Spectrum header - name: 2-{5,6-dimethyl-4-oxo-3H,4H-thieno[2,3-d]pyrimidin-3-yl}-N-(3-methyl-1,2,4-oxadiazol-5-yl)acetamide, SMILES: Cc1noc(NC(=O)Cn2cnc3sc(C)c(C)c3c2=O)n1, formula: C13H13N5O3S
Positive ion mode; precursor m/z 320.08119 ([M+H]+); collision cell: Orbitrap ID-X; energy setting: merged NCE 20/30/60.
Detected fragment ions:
LARGE, >30% | 221.03796	165.04824	163.03263
MEDIUM, 5-30% | 211.05364	193.04304	100.05044
SMALL, <5% | 320.08137	181.04315	166.03235	154.03211	140.04545	138.03742	126.03733	82.03997
